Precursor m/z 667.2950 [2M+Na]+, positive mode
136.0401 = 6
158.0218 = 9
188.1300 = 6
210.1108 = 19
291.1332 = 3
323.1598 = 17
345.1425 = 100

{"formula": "C16H22N2O5", "fragments": "345.1425 C16H22N2NaO5+, 210.1108 C9H17NNaO3+, 158.0218 C7H5NNaO2+", "smiles": "COC(=O)CCN(CC1CCCO1)C(=O)c1ccc(C)[nH]c1=O", "instrument": "Bruker timsTOF Pro 2", "collision_energy": "stepped 20/40/60 eV", "ccs": "244.8"}
